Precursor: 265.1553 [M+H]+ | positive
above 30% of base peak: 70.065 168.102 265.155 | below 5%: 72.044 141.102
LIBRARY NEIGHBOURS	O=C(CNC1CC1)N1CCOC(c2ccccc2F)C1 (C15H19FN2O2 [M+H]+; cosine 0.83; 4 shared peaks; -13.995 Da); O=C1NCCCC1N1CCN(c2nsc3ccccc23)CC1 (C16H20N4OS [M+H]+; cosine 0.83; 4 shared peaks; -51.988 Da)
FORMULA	C14H20N2O3
FRAGMENTS	168.102 C9H14NO2+, 72.044 C3H6NO+, 70.065 C4H8N+
RDBE	6
SMILES	C1CNC(C(=O)NCCOc2ccccc2OC)C1
INSTRUMENT	Bruker timsTOF Pro 2
COLLISION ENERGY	20 eV
CCS	158.5
